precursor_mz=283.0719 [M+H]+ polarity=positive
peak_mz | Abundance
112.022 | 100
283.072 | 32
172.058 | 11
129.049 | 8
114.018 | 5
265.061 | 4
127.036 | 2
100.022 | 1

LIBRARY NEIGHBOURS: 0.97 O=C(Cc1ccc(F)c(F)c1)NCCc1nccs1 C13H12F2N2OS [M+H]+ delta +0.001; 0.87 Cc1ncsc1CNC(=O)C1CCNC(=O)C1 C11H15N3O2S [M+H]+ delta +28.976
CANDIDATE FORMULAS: C5H14ClF3N6S (+1.8 ppm), C13H12F2N2OS (+2.8 ppm), C13H15O5P (-3.9 ppm), C13H15FN2S2 (-5.1 ppm); 46 CHNOPSFCl formulas within 10 ppm
FORMULA: C13H12F2N2OS
FRAGMENTS: 265.061 C13H11F2N2S+, 172.058 C8H8F2NO+, 129.049 C5H9N2S+
SMILES: O=C(Cc1c(F)cccc1F)NCCc1nccs1
INSTRUMENT: Bruker timsTOF Pro 2
COLLISION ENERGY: 20 eV
CCS: 158.9
